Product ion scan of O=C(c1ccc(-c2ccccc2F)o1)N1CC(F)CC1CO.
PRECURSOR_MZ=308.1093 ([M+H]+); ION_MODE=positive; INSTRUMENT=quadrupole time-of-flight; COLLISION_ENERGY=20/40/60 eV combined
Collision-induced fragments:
[133.0457,1000 | 189.0356,749 | 308.1102,318 <C16H16F2NO3+> | 102.0722,174 <C5H9FN+> | 290.0993,71 <C16H14F2NO2+> | 146.0623,32 <C6H9FNO2+> | 82.0654,25 <C5H8N+>]
CCS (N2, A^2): 166.6
